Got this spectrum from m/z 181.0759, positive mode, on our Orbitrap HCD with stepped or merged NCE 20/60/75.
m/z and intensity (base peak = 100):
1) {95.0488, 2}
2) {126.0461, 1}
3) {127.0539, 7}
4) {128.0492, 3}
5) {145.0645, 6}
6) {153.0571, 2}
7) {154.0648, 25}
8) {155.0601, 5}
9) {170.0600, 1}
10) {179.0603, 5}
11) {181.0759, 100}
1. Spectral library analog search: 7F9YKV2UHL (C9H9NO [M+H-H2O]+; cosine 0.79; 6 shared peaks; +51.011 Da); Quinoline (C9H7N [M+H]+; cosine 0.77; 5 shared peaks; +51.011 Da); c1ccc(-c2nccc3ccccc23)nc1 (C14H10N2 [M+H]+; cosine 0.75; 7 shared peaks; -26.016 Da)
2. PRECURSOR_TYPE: [M+H]+
3. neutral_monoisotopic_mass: 180.0687
4. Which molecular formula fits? C12H8N2
5. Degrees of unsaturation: 10
6. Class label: Phenanthrolines
7. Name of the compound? 1,10-phenanthroline
8. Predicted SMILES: c1cnc2c(c1)ccc1cccnc12
